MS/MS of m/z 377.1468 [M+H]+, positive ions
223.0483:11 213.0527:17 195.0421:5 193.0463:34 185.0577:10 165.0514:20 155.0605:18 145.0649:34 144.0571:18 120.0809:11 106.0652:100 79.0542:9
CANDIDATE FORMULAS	C20H19F3N2O2 (-0.9 ppm), C11H22F2N4O8 (-2.8 ppm), C13H25FO11 (+3.8 ppm); 53 CHNOPSFCl formulas within 5 ppm
FORMULA	C20H19F3N2O2
FRAGMENTS	193.0463 C11H7F2O+; 165.0514 C10H7F2+; 145.0649 C10H9O+; 144.0571 C10H8O+; 106.0652 C7H8N+
SMILES	CNC(=O)C(NC(=O)C1CC1c1ccc(C(F)(F)F)cc1)c1ccccc1
INSTRUMENT	Orbitrap ID-X
COLLISION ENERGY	NCE 60
